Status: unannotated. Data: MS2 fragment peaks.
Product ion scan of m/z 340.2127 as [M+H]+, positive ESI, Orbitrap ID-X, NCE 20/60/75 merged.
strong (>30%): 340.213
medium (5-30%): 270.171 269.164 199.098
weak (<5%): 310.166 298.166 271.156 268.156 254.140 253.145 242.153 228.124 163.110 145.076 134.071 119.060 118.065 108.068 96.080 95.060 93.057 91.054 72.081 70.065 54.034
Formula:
C19H25N5O
Annotation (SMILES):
CCCC(=O)Nc1ccc(Nc2nc(C)cc(N3CCCC3)n2)cc1
